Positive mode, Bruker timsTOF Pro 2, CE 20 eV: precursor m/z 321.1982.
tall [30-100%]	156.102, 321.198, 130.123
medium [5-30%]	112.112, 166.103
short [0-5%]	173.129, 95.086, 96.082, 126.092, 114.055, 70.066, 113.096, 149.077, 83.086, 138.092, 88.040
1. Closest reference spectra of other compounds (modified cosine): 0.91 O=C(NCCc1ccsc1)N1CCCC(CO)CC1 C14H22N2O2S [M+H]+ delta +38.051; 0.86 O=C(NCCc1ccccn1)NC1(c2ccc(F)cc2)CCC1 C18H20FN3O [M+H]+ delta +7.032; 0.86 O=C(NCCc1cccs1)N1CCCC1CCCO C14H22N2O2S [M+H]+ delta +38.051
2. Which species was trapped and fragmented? [M+H]+
3. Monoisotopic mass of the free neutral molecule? 320.1900
4. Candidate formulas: C19H29O2P (+1.3 ppm), C18H25FN2O2 (+2.9 ppm), C10H24N8O4 (-3.5 ppm), C13H26ClFN6 (+5.5 ppm), C15H26F6 (-9.2 ppm); 21 CHNOPSFCl formulas within 10 ppm
5. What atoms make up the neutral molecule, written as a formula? C18H25FN2O2
6. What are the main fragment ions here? 156.102 C8H14NO2+; 130.123 C7H16NO+; 112.112 C7H14N+
7. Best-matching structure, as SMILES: OCC1(C)CCN(C(=O)NCC2(c3ccccc3F)CC2)CC1
8. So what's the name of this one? N-{[1-(2-fluorophenyl)cyclopropyl]methyl}-4-(hydroxymethyl)-4-methylpiperidine-1-carboxamide
